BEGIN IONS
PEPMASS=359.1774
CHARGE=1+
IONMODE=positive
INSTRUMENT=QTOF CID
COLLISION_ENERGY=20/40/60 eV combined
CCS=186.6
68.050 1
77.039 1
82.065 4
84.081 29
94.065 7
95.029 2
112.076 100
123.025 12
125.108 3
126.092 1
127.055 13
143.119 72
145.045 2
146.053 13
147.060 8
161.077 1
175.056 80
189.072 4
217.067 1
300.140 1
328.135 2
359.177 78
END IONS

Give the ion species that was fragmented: [M+H]+. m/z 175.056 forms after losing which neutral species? C9H16N2O2. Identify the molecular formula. C20H23FN2O3. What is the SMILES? CNC(=O)C1CCN(C(=O)CCc2ccc(-c3ccccc3F)o2)CC1. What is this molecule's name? 1-{3-[5-(2-fluorophenyl)furan-2-yl]propanoyl}-N-methylpiperidine-4-carboxamide.
